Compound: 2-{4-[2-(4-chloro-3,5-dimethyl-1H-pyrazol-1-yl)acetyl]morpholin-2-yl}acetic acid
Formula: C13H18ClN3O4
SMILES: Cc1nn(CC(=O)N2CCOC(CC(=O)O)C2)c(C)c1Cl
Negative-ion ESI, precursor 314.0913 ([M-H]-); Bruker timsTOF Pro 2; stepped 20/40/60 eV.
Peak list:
+++ (> 30 %): 143.0382 [C6H8ClN2-],187.0276,314.0916 [C13H17ClN3O4-]
++ (5–30 %): 129.0222 [C5H6ClN2-],144.0664 [C6H10NO3-],230.0693 [C9H13ClN3O2-]
+ (≤ 5 %): 169.0162 [C7H6ClN2O-]
